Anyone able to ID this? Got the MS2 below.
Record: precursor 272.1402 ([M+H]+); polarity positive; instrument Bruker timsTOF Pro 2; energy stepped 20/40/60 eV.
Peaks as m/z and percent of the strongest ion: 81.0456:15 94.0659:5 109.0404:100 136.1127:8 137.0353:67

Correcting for [M+H]+, the parent compound comes out at 272.1402 - 1.0073 = 271.1329 Da.
Accurate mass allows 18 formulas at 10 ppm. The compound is C15H17N3O2 (+3.1 ppm, 9 rings plus double bonds).
Here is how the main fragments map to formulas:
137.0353 C6H5N2O2+, loss of C9H13N
136.1127 C9H14N+, loss of C6H4N2O2
109.0404 C5H5N2O+, loss of C10H13NO
94.0659 C6H8N+, loss of C9H10N2O2
81.0456 C4H5N2+, loss of C11H13NO2
The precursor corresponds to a C15H17N3O2 species with structure CC(C)N(C(=O)Cn1ncccc1=O)c1ccccc1.
